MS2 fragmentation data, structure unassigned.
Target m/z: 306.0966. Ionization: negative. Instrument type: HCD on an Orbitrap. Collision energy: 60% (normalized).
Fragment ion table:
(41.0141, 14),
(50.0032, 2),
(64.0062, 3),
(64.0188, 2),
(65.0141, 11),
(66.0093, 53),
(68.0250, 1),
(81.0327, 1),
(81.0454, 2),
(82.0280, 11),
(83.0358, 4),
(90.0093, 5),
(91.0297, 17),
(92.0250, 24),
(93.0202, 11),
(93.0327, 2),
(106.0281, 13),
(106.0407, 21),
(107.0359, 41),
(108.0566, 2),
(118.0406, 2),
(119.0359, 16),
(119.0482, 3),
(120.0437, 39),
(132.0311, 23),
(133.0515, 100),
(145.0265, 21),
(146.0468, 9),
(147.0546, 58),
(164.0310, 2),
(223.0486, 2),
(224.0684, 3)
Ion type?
[M-H]-
Elemental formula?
C14H12F3N5
Putative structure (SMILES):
Cc1cc(NCc2ccc(C(F)(F)F)cc2)n2ncnc2n1
